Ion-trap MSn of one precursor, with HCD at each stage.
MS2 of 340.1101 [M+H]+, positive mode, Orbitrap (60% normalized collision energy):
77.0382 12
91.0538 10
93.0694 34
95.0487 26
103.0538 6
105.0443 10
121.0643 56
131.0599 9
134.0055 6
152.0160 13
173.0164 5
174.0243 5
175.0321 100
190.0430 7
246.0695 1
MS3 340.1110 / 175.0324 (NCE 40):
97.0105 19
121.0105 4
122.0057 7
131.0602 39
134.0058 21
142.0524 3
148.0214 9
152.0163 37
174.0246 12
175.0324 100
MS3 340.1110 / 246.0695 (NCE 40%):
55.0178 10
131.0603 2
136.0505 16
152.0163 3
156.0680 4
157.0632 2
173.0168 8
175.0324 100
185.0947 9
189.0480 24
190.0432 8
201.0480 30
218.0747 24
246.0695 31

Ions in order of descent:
C18H18N3O2S+, minus C9H11NO2 gives C9H7N2S+
C18H18N3O2S+, minus C6H6O gives C12H12N3OS+
1. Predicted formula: C18H17N3O2S
2. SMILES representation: CC(Oc1ccccc1)C(=O)NCc1nccnc1-c1ccsc1
